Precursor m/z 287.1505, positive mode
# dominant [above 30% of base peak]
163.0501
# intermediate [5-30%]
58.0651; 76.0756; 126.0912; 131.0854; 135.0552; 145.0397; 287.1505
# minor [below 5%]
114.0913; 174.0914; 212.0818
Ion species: [M+H]+
Candidate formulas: C15H18N4O2 (+0.9 ppm), C8H18N10S (-1.5 ppm), C10H21F3N4S (-2.4 ppm), C13H23N2O3P (-4.9 ppm); 11 CHNOPSFCl formulas within 5 ppm
Deduce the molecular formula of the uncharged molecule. C15H18N4O2
Identify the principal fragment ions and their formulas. 212.0818 C12H10N3O+; 145.0397 C8H5N2O+; 135.0552 C7H7N2O+; 126.0912 C7H12NO+; 76.0756 C3H10NO+; 58.0651 C3H8N+
Enter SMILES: CN1CCOC2CN(C(=O)c3ccc4cc[nH]c4n3)CC21
Instrument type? Orbitrap ID-X
Energy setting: NCE 30
